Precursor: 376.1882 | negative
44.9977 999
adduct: [M+HCOO]-
formula: C18H25N3O3
rdbe: 8
groups: lactam, alcohol, urea, benzene ring, piperidine
smiles: O=C(NCc1cccc(N2CCCC2=O)c1)N1CCCC(CO)C1
instrument: Orbitrap ID-X
collision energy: NCE 60
